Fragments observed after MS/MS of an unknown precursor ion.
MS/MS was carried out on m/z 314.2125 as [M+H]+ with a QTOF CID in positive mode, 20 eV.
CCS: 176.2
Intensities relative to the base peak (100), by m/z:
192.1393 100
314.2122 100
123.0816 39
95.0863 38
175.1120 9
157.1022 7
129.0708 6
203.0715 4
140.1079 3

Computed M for [M+H]+: 314.2125 - 1.0073 = 313.2052
Within 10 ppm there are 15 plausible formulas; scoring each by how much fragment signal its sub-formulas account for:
C17H28FNO3 -0.3 ppm, 88%
C13H27N7S +1.1 ppm, 73%
C20H27NO2 +3.3 ppm, 98%
C17H31NO2S -7.4 ppm, 88%
C13H24FN7O +8.3 ppm, 92%
C20H27NO2 (+3.3 ppm, RDBE 8) gives the best fit to the product ions.
Fragment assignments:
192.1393 C12H18NO+, loss of C8H10O
175.1120 C12H15O+, loss of C8H13NO
157.1022 C12H13+, loss of C8H15NO2
140.1079 C8H14NO+, loss of C12H14O
129.0708 C10H9+, loss of C10H19NO2
123.0816 C8H11O+, loss of C12H17NO
95.0863 C7H11+, loss of C13H17NO2
Putative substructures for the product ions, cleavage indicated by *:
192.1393 *NCC1(c2ccccc2)CCOCC1
175.1120 *CC1(c2ccccc2)CCOCC1
140.1079 *NC(=O)C1CC2CCC1C2
123.0816 *C(=O)C1CC2CCC1C2
Formula C20H27NO2 - structure O=C(NCC1(c2ccccc2)CCOCC1)C1CC2CCC1C2.
